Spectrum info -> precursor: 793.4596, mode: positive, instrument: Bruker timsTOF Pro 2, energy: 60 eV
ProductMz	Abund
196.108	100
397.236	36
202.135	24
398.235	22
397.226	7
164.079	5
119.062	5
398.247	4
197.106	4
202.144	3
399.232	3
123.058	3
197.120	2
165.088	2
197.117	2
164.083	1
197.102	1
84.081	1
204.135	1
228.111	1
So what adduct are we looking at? [2M+H]+. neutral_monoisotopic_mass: 396.2274. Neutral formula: C21H28N6O2. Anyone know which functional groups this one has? methoxy; urea; pyridine; piperidine; pyrazole. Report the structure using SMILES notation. COCCn1nc(C)c(NC(=O)N2CCC(c3c[nH]c4ncccc34)CC2)c1C. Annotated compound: N-[1-(2-methoxyethyl)-3,5-dimethyl-1H-pyrazol-4-yl]-4-{1H-pyrrolo[2,3-b]pyridin-3-yl}piperidine-1-carboxamide.
